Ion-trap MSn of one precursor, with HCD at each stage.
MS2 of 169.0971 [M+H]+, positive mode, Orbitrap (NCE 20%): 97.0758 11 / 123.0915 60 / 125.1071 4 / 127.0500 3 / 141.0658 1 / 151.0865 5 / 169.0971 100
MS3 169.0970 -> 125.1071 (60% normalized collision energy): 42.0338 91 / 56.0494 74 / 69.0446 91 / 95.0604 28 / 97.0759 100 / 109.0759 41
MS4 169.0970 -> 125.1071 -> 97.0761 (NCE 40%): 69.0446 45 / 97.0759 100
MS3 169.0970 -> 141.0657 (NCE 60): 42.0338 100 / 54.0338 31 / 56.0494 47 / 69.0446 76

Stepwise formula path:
C8H13N2O2+ -(CO2)-> C7H13N2+ -(C2H4)-> C5H9N2+
C8H13N2O2+ -(C2H4)-> C6H9N2O2+
What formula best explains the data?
C8H12N2O2
Please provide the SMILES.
Cc1n[nH]c(C)c1C(C)C(=O)O
